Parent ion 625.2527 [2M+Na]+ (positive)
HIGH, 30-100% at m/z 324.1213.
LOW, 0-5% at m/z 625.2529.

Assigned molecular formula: C17H19NO4. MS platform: Bruker timsTOF Pro 2. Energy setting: 20 eV. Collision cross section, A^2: 228.5.
